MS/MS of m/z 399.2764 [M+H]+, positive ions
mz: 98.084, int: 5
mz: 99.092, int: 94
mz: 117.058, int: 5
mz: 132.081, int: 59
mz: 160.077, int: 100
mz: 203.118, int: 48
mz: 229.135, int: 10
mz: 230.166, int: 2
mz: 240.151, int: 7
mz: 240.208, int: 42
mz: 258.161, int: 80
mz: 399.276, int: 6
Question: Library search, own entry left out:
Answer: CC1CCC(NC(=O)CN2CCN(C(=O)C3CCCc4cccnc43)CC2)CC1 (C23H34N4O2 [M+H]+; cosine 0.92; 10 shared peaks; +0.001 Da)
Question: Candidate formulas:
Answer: C23H34N4O2 (+2.4 ppm), C17H36F2N4O4 (-3.4 ppm), C15H38N6O4S (+4.0 ppm), C22H38O6 (+5.7 ppm), C17H39ClN4O4 (+7.9 ppm); 39 CHNOPSFCl formulas within 10 ppm
Question: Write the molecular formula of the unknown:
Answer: C23H34N4O2
Question: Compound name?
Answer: N-cyclohexyl-N-methyl-2-[4-(5,6,7,8-tetrahydroquinoline-8-carbonyl)piperazin-1-yl]acetamide
Question: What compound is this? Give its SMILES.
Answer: CN(C(=O)CN1CCN(C(=O)C2CCCc3cccnc32)CC1)C1CCCCC1
Question: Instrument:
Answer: Bruker timsTOF Pro 2
Question: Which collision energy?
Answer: 40 eV
Question: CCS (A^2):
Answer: 199.1
